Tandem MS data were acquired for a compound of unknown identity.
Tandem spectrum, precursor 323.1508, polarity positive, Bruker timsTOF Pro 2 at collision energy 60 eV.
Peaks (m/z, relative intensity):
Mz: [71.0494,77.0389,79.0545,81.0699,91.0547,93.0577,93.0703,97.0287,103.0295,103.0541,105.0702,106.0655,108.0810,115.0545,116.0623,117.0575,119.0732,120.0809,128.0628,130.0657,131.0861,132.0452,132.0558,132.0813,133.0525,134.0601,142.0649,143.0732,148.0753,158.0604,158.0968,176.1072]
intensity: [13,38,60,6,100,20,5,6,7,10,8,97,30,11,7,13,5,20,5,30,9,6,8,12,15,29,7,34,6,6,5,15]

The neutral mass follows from [M+H]+ as 323.1508 - 1.0073 = 322.1435 Da.
Mass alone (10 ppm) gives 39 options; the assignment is C18H18N4O2, error +1.7 ppm, RDBE 12.
Main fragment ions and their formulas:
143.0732 C10H9N+, loss of C8H10N3O2
130.0657 C9H8N+, loss of C9H11N3O2
108.0810 C7H10N+, loss of C11H9N3O2
106.0655 C7H8N+, loss of C11H11N3O2
91.0547 C7H7+, loss of C11H12N4O2; benzyl/tropylium
79.0545 C6H7+, loss of C12H12N4O2
77.0389 C6H5+, loss of C12H14N4O2; phenyl
Proposed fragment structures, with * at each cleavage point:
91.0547 *Cc1cccc(*)c1
79.0545 *c1cccc(*)c1
77.0389 *c1cccc(*)c1
Solution: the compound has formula C18H18N4O2 and SMILES N#Cc1ccc(NCc2cccc(NC(=O)C3CCCO3)c2)nc1.
